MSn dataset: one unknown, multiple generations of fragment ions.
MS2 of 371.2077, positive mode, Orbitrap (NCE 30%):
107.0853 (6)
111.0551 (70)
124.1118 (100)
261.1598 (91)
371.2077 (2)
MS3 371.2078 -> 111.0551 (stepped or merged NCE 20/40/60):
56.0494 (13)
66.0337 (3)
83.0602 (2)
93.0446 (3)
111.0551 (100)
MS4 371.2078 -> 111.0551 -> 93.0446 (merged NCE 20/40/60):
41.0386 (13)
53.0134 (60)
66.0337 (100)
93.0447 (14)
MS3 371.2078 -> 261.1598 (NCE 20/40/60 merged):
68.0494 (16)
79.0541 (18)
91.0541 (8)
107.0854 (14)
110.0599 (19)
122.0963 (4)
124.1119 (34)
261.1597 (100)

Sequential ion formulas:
C20H27N4O3+ -(C15H20N2O2)-> C5H7N2O+ -(H2O)-> C5H5N2+
C20H27N4O3+ -(C5H6N2O)-> C15H21N2O2+
ADDUCT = [M+H]+
FORMULA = C20H26N4O3
SMILES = Cc1cnc(OCC23CCCC2CN(C(=O)Cc2c(C)noc2C)C3)nc1
